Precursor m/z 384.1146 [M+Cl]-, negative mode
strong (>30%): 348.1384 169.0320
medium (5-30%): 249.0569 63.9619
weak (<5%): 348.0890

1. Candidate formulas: C11H24N7O2PS (+0.6 ppm), C17H23N3O3S (-2.3 ppm), C18H24NO4P (+2.6 ppm), C17H26ClF2NS (+2.7 ppm), C10H23N9OS2 (-4.3 ppm); 32 CHNOPSFCl formulas within 5 ppm
2. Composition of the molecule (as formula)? C17H23N3O3S
3. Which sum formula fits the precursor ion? C17H23ClN3O3S-
4. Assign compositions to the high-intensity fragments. 348.1384 C17H22N3O3S-, 63.9619 O2S-
5. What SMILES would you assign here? c1(S(=O)(=O)Nc2cnn(CC3CCOCC3)c2)cc(C)ccc1C
6. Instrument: Orbitrap ID-X
7. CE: NCE 15/20/60 merged
